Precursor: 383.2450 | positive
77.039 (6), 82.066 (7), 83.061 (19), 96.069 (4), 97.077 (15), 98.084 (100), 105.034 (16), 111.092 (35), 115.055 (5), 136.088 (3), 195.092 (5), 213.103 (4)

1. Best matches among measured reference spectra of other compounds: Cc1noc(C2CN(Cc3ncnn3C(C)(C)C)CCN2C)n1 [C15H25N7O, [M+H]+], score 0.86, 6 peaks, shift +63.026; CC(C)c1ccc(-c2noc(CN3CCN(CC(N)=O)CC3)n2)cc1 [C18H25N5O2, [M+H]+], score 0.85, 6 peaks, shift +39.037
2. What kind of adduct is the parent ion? [M+H]+
3. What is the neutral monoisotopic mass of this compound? 382.2369
4. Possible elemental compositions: C20H35N2O3P (-2.1 ppm), C22H30N4O2 (+2.2 ppm), C19H34ClF3N2 (+3.8 ppm), C10H27F5N10 (+9.7 ppm); 43 CHNOPSFCl formulas within 10 ppm
5. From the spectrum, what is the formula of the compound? C22H30N4O2
6. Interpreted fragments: 111.092 C6H11N2+; 98.084 C5H10N2+; 97.077 C5H9N2+; 83.061 C4H7N2+; 82.066 C5H8N+
7. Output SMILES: O=C(CN1CCN(Cc2cc(-c3ccccc3)on2)CC1)N1CCCCCC1
8. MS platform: Bruker timsTOF Pro 2
9. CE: 60 eV
10. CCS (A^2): 202.3
